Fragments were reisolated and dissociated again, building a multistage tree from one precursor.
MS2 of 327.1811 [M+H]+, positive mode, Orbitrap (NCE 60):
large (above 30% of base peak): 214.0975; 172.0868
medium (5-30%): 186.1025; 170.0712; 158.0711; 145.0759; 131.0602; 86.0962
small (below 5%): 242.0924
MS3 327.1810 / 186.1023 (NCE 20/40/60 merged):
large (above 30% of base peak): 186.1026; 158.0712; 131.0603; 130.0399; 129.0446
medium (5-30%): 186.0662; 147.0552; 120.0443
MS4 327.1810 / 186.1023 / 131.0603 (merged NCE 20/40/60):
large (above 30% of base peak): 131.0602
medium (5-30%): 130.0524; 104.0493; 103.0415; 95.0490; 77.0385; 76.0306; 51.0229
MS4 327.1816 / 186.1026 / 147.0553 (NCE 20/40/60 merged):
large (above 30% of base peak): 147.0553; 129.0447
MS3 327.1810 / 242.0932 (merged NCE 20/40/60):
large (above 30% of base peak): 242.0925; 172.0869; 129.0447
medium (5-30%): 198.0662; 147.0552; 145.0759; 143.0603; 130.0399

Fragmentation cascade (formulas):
C18H23N4O2+, minus C7H11NO2 gives C11H12N3+, minus C3H5N gives C8H7N2+
C18H23N4O2+, minus C5H11N gives C13H12N3O2+
{"formula": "C18H22N4O2", "smiles": "C1(C(=O)N2CCCCC2)CN(c2cnc3ccccc3n2)CCO1"}
